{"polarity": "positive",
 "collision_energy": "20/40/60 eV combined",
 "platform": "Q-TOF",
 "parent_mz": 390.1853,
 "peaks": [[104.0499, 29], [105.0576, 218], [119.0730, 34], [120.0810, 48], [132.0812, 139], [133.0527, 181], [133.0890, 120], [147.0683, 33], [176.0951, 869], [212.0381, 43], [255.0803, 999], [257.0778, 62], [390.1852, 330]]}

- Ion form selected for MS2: [M+H]+
- Which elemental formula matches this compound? C20H27N3O3S
- Which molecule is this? N-{2-[ethyl(2-methylphenyl)amino]ethyl}-3-methanesulfonamido-4-methylbenzamide
- What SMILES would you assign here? CCN(CCNC(=O)c1ccc(C)c(NS(C)(=O)=O)c1)c1ccccc1C
